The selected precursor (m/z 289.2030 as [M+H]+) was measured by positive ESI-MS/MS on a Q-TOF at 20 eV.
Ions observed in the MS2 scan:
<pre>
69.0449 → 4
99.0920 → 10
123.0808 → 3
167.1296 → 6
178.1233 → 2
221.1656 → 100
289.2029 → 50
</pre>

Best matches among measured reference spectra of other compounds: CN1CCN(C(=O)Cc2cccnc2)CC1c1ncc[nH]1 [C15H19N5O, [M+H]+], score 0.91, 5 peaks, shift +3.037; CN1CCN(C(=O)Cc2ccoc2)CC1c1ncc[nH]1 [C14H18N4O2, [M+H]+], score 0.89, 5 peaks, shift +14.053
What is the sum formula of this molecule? C16H24N4O
Annotate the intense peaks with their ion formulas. 221.1656 C13H21N2O+, 167.1296 C8H15N4+, 123.0808 C8H11O+, 99.0920 C5H11N2+, 69.0449 C3H5N2+
Which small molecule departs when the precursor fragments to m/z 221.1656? C3H4N2
Structure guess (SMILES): CN1CCN(C(=O)CC2=CCCCC2)CC1c1ncc[nH]1
Proper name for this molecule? 2-(cyclohex-1-en-1-yl)-1-[3-(1H-imidazol-2-yl)-4-methylpiperazin-1-yl]ethan-1-one
